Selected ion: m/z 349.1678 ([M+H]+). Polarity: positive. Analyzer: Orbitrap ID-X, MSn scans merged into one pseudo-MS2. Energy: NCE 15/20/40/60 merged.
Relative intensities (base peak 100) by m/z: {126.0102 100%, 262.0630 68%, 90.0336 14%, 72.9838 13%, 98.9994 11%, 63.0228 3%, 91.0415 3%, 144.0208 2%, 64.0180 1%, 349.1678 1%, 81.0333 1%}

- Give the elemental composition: C19H25ClN2O2
- What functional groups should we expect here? methoxy, secondary amine, benzene ring, pyridine, aryl chloride
- Give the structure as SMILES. CCCCCNCc1ccc(OCc2ccc(Cl)nc2)c(OC)c1
- What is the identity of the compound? N-{4-[(6-chloro-3-pyridinyl)methoxy]-3-methoxybenzyl}-N-pentylamine
